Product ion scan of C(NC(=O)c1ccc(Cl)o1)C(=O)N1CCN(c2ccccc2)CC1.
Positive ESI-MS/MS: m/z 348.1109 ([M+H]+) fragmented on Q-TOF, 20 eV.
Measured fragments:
strong (>30%): 163.124 [C10H15N2+]
medium (5-30%): 185.996 [C7H5ClNO3+] 348.112 [C17H19ClN3O3+] 158.001 [C6H5ClNO2+]
weak (<5%): 128.974 [C5H2ClO2+]
